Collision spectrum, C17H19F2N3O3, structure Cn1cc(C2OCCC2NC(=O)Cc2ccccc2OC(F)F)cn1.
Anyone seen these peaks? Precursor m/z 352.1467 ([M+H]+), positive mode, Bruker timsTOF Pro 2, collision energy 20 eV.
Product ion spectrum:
mz,intensity,formula
86.061,4,C4H8NO+
138.103,2,C7H12N3+
150.103,20,
151.091,9,
157.047,4,C8H7F2O+
168.114,100,
178.098,5,
250.088,2,C13H13FNO3+
270.094,35,C13H14F2NO3+
332.143,2,C17H19FN3O3+
334.137,6,C17H18F2N3O2+
352.147,32,C17H20F2N3O3+
Ion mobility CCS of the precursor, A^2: 179.3
